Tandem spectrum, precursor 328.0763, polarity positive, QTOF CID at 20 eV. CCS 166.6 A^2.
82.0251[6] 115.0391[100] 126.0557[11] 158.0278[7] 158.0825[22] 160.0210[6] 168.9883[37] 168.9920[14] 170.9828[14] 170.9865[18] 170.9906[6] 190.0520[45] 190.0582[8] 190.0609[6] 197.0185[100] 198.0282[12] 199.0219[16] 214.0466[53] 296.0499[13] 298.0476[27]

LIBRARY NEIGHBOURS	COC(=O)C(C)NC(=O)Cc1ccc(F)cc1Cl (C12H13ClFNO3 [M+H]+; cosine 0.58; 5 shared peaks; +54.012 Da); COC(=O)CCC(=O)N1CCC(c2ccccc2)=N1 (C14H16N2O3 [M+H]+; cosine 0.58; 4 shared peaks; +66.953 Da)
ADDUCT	[M+H]+
NEUTRAL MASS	327.0696
FORMULA	C15H18ClNO3S
PRECURSOR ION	C15H19ClNO3S+
NAME	methyl 4-[3-(4-chlorophenyl)thiomorpholin-4-yl]-4-oxobutanoate
SMILES	COC(=O)CCC(=O)N1CCSCC1c1ccc(Cl)cc1
